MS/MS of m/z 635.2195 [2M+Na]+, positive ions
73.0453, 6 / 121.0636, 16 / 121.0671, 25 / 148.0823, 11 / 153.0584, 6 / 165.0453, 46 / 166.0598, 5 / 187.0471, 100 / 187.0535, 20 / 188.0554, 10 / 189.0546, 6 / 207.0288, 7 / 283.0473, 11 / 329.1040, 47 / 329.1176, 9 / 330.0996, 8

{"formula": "C14H18N4O2S", "fragments": "329.1040 C14H18N4NaO2S+; 165.0453 C6H10N2NaS+", "smiles": "Cc1nc(C)c(CC(=O)Nc2nc(C(C)C)cs2)c(=O)[nH]1", "name": "2-(2,4-dimethyl-6-oxo-1,6-dihydropyrimidin-5-yl)-N-[4-(propan-2-yl)-1,3-thiazol-2-yl]acetamide", "instrument": "Bruker timsTOF Pro 2", "collision_energy": "60 eV", "ccs": "234.9"}
